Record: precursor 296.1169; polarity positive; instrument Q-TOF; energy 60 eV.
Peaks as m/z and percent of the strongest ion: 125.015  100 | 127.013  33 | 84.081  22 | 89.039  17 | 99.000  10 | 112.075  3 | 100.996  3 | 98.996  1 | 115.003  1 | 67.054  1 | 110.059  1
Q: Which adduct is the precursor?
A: [M+H]+
Q: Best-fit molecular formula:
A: C14H18ClN3O2
Q: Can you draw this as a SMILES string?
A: NC(=O)N1CCCC(C(=O)NCc2ccccc2Cl)C1
